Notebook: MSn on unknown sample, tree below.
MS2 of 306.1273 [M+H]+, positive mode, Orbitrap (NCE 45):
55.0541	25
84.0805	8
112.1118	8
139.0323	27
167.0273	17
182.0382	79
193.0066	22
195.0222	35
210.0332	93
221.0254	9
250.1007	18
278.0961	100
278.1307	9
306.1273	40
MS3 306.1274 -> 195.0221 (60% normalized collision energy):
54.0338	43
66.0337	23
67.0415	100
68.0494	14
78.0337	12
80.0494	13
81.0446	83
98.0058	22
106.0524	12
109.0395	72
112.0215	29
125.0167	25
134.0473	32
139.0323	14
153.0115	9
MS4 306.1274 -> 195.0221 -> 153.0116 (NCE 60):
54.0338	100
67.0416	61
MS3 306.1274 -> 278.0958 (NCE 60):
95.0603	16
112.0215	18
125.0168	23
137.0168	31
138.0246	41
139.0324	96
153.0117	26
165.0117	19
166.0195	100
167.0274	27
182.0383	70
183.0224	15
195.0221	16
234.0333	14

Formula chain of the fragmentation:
C15H20N3O2S+ -(C7H13N)-> C8H7N2O2S+ -(C2H2O)-> C6H5N2OS+
C15H20N3O2S+ -(C2H4)-> C13H16N3O2S+
1. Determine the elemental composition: C15H19N3O2S
2. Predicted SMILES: CCC1(CNC(=O)c2cnc3c(c2)NC(=O)CS3)CCC1
